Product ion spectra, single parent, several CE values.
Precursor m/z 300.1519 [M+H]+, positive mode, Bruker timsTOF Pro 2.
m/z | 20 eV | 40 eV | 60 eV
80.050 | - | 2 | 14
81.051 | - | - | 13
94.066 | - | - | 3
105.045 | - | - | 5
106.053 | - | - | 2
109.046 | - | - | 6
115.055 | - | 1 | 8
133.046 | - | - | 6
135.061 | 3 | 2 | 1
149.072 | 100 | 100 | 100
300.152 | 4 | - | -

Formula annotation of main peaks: 149.072 C8H9N2O+. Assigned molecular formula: C17H18FN3O. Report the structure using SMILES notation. C1(NC(=O)c2cc(C3CC3)n(C)n2)CC1c1cccc(F)c1.
